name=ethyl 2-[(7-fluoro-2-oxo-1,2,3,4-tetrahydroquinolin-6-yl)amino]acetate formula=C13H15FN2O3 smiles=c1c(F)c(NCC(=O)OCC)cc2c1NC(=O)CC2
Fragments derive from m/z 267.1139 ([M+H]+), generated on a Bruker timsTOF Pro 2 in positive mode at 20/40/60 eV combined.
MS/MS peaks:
193.078 100 C10H10FN2O+
180.070 22 C9H9FN2O+
151.067 15 C8H8FN2+
267.115 14 C13H16FN2O3+
152.075 9 C8H9FN2+
137.058 7
131.061 6
136.057 5 C8H7FN+
124.056 4 C7H7FN+
125.064 4 C7H8FN+
239.084 3 C11H12FN2O3+
118.066 2 C8H8N+
145.077 2
104.050 2
179.062 2 C9H8FN2O+
91.055 2
